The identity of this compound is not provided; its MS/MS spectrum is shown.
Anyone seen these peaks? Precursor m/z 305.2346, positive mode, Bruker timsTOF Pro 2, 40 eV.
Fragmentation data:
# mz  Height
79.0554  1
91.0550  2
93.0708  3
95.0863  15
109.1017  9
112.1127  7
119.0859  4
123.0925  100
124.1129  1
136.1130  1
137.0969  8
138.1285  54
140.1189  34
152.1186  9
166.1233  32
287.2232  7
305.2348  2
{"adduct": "[M+H]+", "formula": "C17H28N4O", "smiles": "Cc1cc(CCNC(=O)C2CNCC23CCCCC3)nn1C", "name": "N-[2-(1,5-dimethyl-1H-pyrazol-3-yl)ethyl]-2-azaspiro[4.5]decane-4-carboxamide"}
